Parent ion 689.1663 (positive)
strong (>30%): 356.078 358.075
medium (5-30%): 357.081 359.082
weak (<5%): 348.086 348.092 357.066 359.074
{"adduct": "[2M+Na]+", "neutral_mass": "333.0880", "formula": "C16H16ClN3O3", "instrument": "Bruker timsTOF Pro 2", "collision_energy": "20 eV", "ccs": "249.6"}
